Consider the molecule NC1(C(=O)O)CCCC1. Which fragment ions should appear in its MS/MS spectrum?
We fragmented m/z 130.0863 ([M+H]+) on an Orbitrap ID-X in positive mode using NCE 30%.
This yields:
67.0541   0.07 = C5H7+
84.0443   0.02 = C4H6NO+
84.0806   1.00 = C5H10N+
